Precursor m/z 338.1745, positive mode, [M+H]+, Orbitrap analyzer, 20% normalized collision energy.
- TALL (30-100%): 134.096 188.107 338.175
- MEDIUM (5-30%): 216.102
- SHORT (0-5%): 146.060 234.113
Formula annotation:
C21H23NO3
Which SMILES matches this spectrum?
Cc1ccc(OC(=O)C2CC(=O)N(c3ccc(C)c(C)c3)C2)cc1C
Annotated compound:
3,4-dimethylphenyl 1-(3,4-dimethylphenyl)-5-oxo-3-pyrrolidinecarboxylate
